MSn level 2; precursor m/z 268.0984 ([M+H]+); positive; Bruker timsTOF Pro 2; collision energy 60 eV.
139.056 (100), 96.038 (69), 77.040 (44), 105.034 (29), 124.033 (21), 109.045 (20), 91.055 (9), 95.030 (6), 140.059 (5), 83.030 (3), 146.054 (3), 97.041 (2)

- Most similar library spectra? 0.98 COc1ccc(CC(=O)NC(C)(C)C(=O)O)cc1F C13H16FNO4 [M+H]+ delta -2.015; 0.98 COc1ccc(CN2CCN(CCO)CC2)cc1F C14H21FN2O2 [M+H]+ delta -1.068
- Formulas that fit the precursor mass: C13H14FNO4 (+1.6 ppm), C14H10FN5 (-3.4 ppm), C11H19F2NS2 (-5.9 ppm), C14H15F2NS (+6.7 ppm); 20 CHNOPSFCl formulas within 10 ppm
- Top-ranked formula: C13H14FNO4
- Which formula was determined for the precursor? C13H15FNO4+
- Annotated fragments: 139.056 C8H8FO+; 124.033 C7H5FO+; 109.045 C7H6F+; 105.034 C7H5O+; 96.038 C6H5F+; 95.030 C6H4F+; 83.030 C5H4F+
- Are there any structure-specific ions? 109.045 = fluorobenzyl
- Report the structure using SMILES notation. COc1ccc(CC(=O)NC2(C(=O)O)CC2)cc1F
